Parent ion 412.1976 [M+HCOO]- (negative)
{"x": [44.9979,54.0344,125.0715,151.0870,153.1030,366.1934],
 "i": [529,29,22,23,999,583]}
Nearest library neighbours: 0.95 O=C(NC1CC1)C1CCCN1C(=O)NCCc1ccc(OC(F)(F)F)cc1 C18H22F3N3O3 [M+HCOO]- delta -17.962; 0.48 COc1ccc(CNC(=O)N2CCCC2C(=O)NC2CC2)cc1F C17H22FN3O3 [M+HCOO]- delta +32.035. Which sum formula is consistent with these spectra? C20H25N5O2. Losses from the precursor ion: CH2O2 (formic acid from the adduct) to 366.1934. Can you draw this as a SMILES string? O=C(NC1CC1)C1CCCN1C(=O)NCc1cnn(Cc2ccccc2)c1. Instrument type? Orbitrap ID-X. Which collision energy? NCE 15/20/60 merged.
